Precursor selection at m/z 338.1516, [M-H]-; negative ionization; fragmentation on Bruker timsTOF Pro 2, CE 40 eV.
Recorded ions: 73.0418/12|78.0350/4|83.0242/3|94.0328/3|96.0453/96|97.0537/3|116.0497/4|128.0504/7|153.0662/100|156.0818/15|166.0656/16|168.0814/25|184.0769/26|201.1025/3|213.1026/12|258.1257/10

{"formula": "C19H21N3O3", "smiles": "O=C(CCCc1c[nH]c2ccccc12)NCC(=O)NCc1ccco1"}
